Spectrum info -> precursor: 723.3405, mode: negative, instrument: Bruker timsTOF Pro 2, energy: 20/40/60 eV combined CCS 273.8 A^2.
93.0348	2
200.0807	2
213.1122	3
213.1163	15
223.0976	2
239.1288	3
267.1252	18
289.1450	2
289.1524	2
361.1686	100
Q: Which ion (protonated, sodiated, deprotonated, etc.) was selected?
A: [2M-H]-
Q: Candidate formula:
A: C21H22N4O2
Q: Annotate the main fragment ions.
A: 361.1686 C21H21N4O2-, 267.1252 C15H15N4O-, 213.1163 C12H13N4-
Q: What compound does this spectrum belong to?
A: N-[2-(3-cyclopropyl-1H-1,2,4-triazol-5-yl)-4-methylphenyl]-2-phenoxypropanamide
Q: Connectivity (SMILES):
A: n1[nH]c(-c2cc(C)ccc2NC(=O)C(C)Oc2ccccc2)nc1C1CC1
